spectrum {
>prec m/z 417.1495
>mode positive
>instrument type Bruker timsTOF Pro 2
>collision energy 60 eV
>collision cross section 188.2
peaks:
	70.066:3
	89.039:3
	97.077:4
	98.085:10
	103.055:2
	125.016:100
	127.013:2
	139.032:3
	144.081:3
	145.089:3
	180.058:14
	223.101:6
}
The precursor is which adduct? [M+H]+
Deduce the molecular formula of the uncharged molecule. C21H22ClFN4O2
Key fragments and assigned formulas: 125.016 C7H6Cl+, 98.085 C5H10N2+, 97.077 C5H9N2+
Diagnostic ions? 125.016 = chlorobenzyl
Candidate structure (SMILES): C1CN(Cc2cccc(Cl)c2)CCN1Cc1nc(COc2ccc(F)cc2)no1
